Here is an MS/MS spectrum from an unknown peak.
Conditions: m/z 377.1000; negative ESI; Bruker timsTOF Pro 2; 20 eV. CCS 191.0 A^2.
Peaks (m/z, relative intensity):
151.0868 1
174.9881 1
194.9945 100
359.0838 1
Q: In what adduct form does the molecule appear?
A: [M-H]-
Q: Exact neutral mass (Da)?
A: 378.1070
Q: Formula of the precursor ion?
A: C15H17ClF3N4O2-
Q: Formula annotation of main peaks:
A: 194.9945 C6H3ClF3N2-
Q: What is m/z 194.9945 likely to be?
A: C6H3ClF3N2-
Q: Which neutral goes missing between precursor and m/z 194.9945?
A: C9H14N2O2
Q: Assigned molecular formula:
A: C15H18ClF3N4O2
Q: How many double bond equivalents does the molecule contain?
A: 7
Q: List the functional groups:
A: amide, pyridine, piperidine, trifluoromethyl, aryl chloride
Q: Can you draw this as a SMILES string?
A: NC(=O)C1CCCCN1C(=O)CCNc1ncc(C(F)(F)F)cc1Cl
